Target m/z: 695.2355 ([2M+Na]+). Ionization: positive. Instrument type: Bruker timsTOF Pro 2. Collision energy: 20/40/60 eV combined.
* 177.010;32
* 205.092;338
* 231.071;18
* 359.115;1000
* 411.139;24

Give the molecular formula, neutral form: C13H19F3N4OS. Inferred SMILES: CCc1cnc(NC(=O)NCC2CCN(CC(F)(F)F)C2)s1.
